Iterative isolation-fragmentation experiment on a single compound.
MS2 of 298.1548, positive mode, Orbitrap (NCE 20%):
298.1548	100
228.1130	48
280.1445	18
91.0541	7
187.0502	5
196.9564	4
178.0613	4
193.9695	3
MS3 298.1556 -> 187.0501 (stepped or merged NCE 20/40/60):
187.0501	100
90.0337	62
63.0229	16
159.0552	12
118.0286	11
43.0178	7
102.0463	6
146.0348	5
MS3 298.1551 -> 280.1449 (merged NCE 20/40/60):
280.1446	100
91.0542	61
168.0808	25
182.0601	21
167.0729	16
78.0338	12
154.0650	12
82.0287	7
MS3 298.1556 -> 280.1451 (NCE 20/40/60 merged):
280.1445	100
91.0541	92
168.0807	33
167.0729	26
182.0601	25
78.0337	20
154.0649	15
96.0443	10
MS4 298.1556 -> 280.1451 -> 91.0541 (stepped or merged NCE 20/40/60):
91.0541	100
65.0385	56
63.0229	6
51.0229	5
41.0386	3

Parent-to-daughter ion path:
C17H20N3O2+ -(C7H13N)-> C10H7N2O2+
C17H20N3O2+ -(H2O)-> C17H18N3O+ -(C10H11N3O)-> C7H7+
Adduct: [M+H]+
Formula: C17H19N3O2
Smiles: CC(C)C(=O)Nc1cc(C(=O)NCc2ccccc2)ccn1
